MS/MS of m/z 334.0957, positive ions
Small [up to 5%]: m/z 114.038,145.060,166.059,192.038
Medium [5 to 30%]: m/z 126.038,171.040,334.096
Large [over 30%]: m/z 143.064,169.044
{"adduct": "[M+H]+", "formula": "C12H14F3N5OS", "fragments": "169.044 C7H9N2OS+; 126.038 C6H8NS+; 114.038 C5H8NS+", "groups": "urea, pyrazole, thiazole, trifluoromethyl", "smiles": "n1(CC(F)(F)F)cc(NC(=O)NCCc2ncc(C)s2)cn1", "name": "3-[2-(5-methyl-1,3-thiazol-2-yl)ethyl]-1-[1-(2,2,2-trifluoroethyl)-1H-pyrazol-4-yl]urea", "instrument": "Bruker timsTOF Pro 2", "collision_energy": "20 eV", "ccs": "174.3"}
